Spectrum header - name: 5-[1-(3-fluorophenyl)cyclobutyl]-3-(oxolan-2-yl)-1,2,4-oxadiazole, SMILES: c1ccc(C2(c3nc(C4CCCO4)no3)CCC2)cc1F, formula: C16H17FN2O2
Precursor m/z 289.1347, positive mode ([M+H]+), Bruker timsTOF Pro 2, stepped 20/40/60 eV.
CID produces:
Product m/z;Abund;Ion
71.050;100;C4H7O+
101.039;4;
109.046;23;C7H6F+
121.046;9;C8H6F+
129.071;2;
134.053;3;C9H7F+
149.077;38;C10H10F+
289.136;21;C16H18FN2O2+
Ion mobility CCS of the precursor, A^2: 164.2
